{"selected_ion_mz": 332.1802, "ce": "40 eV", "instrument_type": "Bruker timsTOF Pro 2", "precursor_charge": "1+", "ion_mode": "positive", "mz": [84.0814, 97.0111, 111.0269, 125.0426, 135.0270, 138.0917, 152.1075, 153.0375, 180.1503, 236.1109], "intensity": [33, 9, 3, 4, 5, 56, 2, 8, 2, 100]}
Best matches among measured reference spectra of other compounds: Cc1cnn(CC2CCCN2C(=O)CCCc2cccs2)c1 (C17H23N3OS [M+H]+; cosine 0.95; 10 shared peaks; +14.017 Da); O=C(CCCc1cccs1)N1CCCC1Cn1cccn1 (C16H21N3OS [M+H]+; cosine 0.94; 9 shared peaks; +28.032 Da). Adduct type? [M+H]+. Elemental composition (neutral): C18H25N3OS. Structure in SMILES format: Cc1cc(C)n(CC2CCCN2C(=O)CCCc2cccs2)n1.
